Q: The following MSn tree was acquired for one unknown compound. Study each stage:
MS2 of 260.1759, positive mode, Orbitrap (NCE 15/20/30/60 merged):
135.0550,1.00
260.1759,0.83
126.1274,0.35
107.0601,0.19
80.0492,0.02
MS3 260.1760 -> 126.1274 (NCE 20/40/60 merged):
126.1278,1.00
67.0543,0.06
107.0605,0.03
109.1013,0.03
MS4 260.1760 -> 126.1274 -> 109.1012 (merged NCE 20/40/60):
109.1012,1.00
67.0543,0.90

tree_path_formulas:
C15H22N3O+ -(C7H6N2O)-> C8H16N+ -(H3N)-> C8H13+
Q: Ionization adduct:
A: [M+H]+
Q: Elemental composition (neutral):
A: C15H21N3O
Q: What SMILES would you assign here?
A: Cc1ccncc1NC(=O)N1CCC2(CCCC2)C1
